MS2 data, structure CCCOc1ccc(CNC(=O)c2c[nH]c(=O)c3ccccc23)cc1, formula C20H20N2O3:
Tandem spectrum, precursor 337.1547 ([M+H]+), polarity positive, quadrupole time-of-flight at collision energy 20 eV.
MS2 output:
pico 107.0497 intens. 40 C7H7O+; pico 149.0966 intens. 100 C10H13O+; pico 172.0401 intens. 23 C10H6NO2+; pico 189.0665 intens. 6 C10H9N2O2+; pico 295.1082 intens. 5 C17H15N2O3+; pico 337.1556 intens. 47 C20H21N2O3+
Ion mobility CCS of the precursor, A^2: 191.0
